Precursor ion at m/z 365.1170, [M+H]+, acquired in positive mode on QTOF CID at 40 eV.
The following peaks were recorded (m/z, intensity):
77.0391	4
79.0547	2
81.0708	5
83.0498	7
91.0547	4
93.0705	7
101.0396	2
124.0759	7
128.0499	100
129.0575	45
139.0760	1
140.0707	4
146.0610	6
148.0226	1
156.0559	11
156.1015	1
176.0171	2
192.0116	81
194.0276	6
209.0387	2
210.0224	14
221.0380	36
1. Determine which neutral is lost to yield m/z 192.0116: C8H15NO3
2. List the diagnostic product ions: 77.0391 = phenyl
3. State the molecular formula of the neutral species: C17H20N2O5S
4. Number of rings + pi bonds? 9
5. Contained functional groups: carboxylic acid, sulfonamide, benzene ring, pyridine
6. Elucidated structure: C1OCCC1CC(CNS(=O)(=O)c1ccc2ncccc2c1)C(=O)O
